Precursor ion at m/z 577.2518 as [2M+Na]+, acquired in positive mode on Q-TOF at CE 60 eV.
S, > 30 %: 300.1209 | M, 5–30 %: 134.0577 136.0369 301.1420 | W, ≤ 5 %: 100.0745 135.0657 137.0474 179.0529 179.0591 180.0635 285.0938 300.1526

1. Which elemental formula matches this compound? C15H19NO4
2. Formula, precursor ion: C30H38N2NaO8+
3. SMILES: Cc1cccc(C)c1OCC(=O)N1CCC(C(=O)O)C1
